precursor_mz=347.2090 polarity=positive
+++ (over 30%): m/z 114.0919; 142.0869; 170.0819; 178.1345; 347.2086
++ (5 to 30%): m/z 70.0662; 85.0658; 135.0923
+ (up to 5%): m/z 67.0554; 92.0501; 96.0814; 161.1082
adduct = [M+H]+
candidate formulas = C17H31ClN2O3 (-1.7 ppm), C10H28ClFN8O2 (+2.7 ppm), C18H26N4O3 (+3.6 ppm), C15H27F5N2O (-7.6 ppm), C15H28ClFN6 (-8.9 ppm); 27 CHNOPSFCl formulas within 10 ppm
formula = C18H26N4O3
smiles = Cc1ccnc(N2CCN(C(=O)CN3CCCCC(O)C3=O)CC2)c1
instrument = Bruker timsTOF Pro 2
collision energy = 20/40/60 eV combined
